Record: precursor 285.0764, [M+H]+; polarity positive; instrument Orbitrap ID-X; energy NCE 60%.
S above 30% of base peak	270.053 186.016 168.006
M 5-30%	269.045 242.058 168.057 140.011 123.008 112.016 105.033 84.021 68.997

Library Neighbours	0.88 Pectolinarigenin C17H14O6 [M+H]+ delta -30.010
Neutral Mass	284.0685
Formula	C16H12O5
Fragments	270.053 C15H10O5+; 269.045 C15H9O5+; 242.058 C14H10O4+
Class	O-methylated flavonoids
Groups	phenol, methoxy, benzene ring
Name	Negletein
Smiles	COc1cc2oc(-c3ccccc3)cc(=O)c2c(O)c1O
Reported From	Desmos cochinchinensis, Desmos dumosus, Desmos chinensis
